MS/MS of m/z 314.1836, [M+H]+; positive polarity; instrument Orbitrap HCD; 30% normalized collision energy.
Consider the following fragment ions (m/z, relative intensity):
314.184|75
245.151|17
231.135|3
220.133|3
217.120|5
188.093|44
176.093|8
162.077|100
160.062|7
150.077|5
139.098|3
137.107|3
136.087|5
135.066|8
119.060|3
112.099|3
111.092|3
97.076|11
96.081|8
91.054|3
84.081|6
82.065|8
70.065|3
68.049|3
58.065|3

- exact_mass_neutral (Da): 313.1763
- Write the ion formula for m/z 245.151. C12H17N6+
- Formula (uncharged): C14H19N9
- From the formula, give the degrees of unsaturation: 10
- Substructure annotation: tertiary amine, aniline nitrogen
- Inferred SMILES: Cc1nnc2ccc(N3CC(N(C)CCn4ccnn4)C3)nn12
- Give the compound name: N-methyl-1-{3-methyl-[1,2,4]triazolo[4,3-b]pyridazin-6-yl}-N-[2-(1H-1,2,3-triazol-1-yl)ethyl]azetidin-3-amine
